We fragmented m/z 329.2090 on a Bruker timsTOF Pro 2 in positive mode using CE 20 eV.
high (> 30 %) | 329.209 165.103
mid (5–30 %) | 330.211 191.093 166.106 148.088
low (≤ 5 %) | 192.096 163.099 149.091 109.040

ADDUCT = [M+H]+
NEUTRAL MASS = 328.2012
PRECURSOR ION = C17H25N6O+
FORMULA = C17H24N6O
RDBE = 9
SMILES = Cc1c(C(=O)N2CCCC2c2ccc(N)nn2)cnn1CC(C)C
